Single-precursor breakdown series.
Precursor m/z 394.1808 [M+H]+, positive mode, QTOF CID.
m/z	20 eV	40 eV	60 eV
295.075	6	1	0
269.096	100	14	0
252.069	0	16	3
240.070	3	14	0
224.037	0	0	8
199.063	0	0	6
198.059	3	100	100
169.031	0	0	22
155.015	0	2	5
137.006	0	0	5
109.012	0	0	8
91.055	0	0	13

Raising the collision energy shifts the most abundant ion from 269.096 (C12H17N2O3S+) to 198.059 (C9H12NO2S+).
{"fragments": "269.096 C12H17N2O3S+; 252.069 C12H14NO3S+; 240.070 C11H14NO3S+; 198.059 C9H12NO2S+; 169.031 C8H9O2S+; 91.055 C7H7+", "formula": "C19H27N3O4S", "smiles": "O=C(NCCC(=O)N1CCS(=O)(=O)c2ccccc2C1)NC1CCCCC1"}
